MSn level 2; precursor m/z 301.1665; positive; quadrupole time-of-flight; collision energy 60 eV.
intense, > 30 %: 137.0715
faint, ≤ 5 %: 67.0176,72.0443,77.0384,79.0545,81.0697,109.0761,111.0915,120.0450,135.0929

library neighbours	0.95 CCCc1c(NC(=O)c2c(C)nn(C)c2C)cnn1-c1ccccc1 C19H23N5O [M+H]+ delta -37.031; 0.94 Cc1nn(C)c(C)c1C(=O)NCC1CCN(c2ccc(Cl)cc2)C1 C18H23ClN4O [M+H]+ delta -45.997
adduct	[M+H]+
candidate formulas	C16H20N4O2 (+2.0 ppm), C12H25FO7 (+2.6 ppm), C15H24O6 (+6.4 ppm), C9H25N4O5P (+9.9 ppm); 25 CHNOPSFCl formulas within 10 ppm
formula	C16H20N4O2
fragments	137.0715 C7H9N2O+; 79.0545 C6H7+
diagnostic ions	77.0384 = phenyl
smiles	Cc1nn(C)c(C)c1C(=O)Nc1ccc(C(=O)N(C)C)cc1
name	N-[4-(dimethylcarbamoyl)phenyl]-1,3,5-trimethyl-1H-pyrazole-4-carboxamide
